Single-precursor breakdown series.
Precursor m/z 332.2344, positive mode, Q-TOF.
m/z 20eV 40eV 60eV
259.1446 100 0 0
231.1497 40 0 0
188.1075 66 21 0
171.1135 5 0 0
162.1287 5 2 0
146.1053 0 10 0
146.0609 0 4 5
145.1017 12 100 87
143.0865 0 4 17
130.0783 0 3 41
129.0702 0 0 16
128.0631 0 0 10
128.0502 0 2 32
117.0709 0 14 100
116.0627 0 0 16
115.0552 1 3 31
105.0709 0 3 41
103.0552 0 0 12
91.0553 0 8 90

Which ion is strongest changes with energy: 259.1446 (C15H19N2O2+) at the low end, 117.0709 (C9H9+) at the high end.
ADDUCT	[M+H]+
FRAGMENTS	259.1446 C15H19N2O2+, 231.1497 C14H19N2O+, 188.1075 C12H14NO+, 145.1017 C11H13+, 143.0865 C11H11+, 130.0783 C10H10+, 129.0702 C10H9+, 128.0502 C9H6N+
FORMULA	C19H29N3O2
SMILES	CCC(C)NC(=O)C(C)NC(=O)N1CC(c2ccccc2)CC1C
